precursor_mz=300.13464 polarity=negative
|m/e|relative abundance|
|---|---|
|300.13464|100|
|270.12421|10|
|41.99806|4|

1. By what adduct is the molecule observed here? [M-H]-
2. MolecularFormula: C16H19N3O3
3. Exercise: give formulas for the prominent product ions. 270.12421 C15H16N3O2-, 41.99806 CNO-
4. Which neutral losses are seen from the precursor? CH2O (formaldehyde) to 270.12421
5. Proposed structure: O=c1cc(C2CCN(CC(O)c3ccccc3)C2)[nH]c(=O)[nH]1
6. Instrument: Orbitrap ID-X
7. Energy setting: NCE 20%
